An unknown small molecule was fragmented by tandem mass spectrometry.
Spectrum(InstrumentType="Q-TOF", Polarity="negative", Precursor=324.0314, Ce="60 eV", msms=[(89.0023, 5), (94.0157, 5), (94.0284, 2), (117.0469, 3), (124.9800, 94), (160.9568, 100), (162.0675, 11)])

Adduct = [M-H]-
Fragments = 162.0675 C8H8N3O-; 160.9568 C6H3Cl2O-; 124.9800 C6H2ClO-; 89.0023 C6HO-
Formula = C14H13Cl2N3O2
Rdbe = 9
Groups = amide, benzene ring, pyrrolidine, pyrazole, aryl chloride
Smiles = O=C(c1cn[nH]c1)N1CCC(Oc2ccc(Cl)c(Cl)c2)C1
